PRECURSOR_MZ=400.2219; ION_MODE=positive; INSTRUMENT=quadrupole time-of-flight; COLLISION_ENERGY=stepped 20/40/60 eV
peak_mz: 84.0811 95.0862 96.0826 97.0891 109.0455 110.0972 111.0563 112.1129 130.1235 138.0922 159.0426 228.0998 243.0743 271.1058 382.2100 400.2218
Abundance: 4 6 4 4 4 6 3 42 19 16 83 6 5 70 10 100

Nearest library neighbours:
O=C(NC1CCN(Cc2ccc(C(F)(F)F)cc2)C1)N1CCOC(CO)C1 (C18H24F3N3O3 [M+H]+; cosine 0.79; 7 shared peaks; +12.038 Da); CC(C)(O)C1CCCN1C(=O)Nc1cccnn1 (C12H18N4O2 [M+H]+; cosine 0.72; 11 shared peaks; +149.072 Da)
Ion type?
[M+H]+
Which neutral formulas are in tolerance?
C13H28F3N9S (+1.4 ppm), C20H28F3N3O2 (+3.2 ppm), C15H29ClF3N7 (+5.3 ppm), C19H30FN3O5 (-5.8 ppm), C26H26FN3 (+8.9 ppm); 67 CHNOPSFCl formulas within 10 ppm
What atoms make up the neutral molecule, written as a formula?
C20H28F3N3O2
Candidate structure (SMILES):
CC(C)(O)C1CCCN1C(=O)NC1CCN(Cc2ccc(C(F)(F)F)cc2)C1
